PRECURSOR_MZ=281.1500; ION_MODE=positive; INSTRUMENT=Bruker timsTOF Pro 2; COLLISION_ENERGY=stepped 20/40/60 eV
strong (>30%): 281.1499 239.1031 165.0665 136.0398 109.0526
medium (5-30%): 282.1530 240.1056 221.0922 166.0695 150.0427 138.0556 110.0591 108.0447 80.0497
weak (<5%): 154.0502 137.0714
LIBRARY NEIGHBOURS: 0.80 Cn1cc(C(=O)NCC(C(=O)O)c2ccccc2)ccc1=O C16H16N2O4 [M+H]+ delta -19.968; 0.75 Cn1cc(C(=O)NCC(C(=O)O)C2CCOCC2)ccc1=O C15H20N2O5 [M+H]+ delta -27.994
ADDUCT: [M+H]+
NEUTRAL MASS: 280.1423
CANDIDATE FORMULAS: C14H20N2O4 (+1.5 ppm), C9H21ClN6O2 (+4.5 ppm), C13H23F2O2P (+8.4 ppm); 18 CHNOPSFCl formulas within 10 ppm
FORMULA: C14H20N2O4
PRECURSOR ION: C14H21N2O4+
SMILES: CC(C)OC(=O)C(C)CNC(=O)c1ccc(=O)n(C)c1
NAME: propan-2-yl 2-methyl-3-[(1-methyl-6-oxo-1,6-dihydropyridin-3-yl)formamido]propanoate
